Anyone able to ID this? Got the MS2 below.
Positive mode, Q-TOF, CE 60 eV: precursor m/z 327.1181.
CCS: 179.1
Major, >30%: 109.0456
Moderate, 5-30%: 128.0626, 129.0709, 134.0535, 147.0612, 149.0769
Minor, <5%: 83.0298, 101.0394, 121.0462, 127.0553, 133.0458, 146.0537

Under [M+H]+, neutral M equals 327.1181 - 1.0073 = 326.1108 Da.
Only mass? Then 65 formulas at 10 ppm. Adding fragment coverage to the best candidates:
C23H15FO +0.4 ppm, 100%
C15H19FN2O3S +2.4 ppm, 100%
C18H15F5 +4.4 ppm, 100%
Spectrum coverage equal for C15H19FN2O3S and C18H15F5. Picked C15H19FN2O3S, +2.4 ppm, RDBE 7.
Here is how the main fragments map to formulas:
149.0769 C10H10F+, loss of C5H10N2O3S
147.0612 C10H8F+, loss of C5H12N2O3S
134.0535 C9H7F+, loss of C6H13N2O3S
133.0458 C9H6F+, loss of C6H14N2O3S
128.0626 C10H8+, loss of C5H12FN2O3S
109.0456 C7H6F+, loss of C8H14N2O3S; fluorobenzyl
Result: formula C15H19FN2O3S, SMILES O=C(NC1CCS(=O)(=O)C1)N1CCC(c2cccc(F)c2)C1
